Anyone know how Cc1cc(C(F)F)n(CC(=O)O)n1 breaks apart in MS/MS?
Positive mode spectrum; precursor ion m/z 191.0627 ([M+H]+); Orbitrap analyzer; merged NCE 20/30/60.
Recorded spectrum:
+++ [over 30%]: 145.0572
++ [5 to 30%]: 54.0336 71.0288 77.0194 95.0600 116.0302 143.0616 191.0627
